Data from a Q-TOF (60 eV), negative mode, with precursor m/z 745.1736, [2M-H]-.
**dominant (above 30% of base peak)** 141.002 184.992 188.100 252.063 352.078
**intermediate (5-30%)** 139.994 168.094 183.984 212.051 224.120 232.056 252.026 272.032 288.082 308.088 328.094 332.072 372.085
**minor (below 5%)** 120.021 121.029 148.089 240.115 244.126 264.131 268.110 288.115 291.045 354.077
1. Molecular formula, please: C15H17F2N3O4S
2. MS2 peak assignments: 232.056 C8H11FN3O2S-; 188.100 C8H12F2N3-; 168.094 C8H11FN3-; 141.002 C6H5O2S-; 121.029 C7H5O2-
3. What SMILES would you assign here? FC(F)c1nn(CC(C)C)cc1NS(=O)(=O)c1cccc(C(=O)O)c1
